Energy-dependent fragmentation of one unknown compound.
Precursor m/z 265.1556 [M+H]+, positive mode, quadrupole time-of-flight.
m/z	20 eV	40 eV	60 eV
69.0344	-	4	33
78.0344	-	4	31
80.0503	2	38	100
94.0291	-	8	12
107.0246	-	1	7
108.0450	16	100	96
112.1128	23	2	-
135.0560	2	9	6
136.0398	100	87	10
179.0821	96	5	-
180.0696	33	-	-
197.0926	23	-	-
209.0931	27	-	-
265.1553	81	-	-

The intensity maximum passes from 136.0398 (C7H6NO2+) at low energy to 80.0503 (C5H6N+) at high energy.
fragments: 209.0931 C10H13N2O3+; 197.0926 C9H13N2O3+; 179.0821 C9H11N2O2+; 136.0398 C7H6NO2+; 112.1128 C7H14N+; 108.0450 C6H6NO+; 94.0291 C5H4NO+; 80.0503 C5H6N+
formula: C14H20N2O3
smiles: CC(C)C1CN(C(=O)c2ncoc2C2CC2)CCO1
